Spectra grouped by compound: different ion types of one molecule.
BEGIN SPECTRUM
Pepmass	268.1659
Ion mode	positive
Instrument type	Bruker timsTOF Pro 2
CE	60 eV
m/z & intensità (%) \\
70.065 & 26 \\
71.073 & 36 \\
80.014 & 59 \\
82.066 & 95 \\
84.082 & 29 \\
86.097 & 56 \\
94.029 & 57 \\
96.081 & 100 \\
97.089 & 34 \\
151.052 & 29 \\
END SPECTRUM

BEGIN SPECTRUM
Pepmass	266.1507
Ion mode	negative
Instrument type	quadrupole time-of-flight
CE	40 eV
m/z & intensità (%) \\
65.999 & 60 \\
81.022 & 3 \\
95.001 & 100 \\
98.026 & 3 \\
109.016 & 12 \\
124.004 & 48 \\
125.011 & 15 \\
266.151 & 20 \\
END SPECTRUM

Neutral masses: 267.1586 from 268.1659 as [M+H]+, 267.1580 from 266.1507 as [M-H]-.
FORMULA: C13H21N3O3
FRAGMENTS: from the [M-H]- precursor, 125.011 C5H3NO3-, 124.004 C5H2NO3-, 109.016 C5H3NO2-, 95.001 C4HNO2-, 65.999 C3NO-
SMILES: COC(=O)c1cnoc1CN1CCN(C)CC1(C)C
NAME: methyl 5-[(2,2,4-trimethylpiperazin-1-yl)methyl]-1,2-oxazole-4-carboxylate
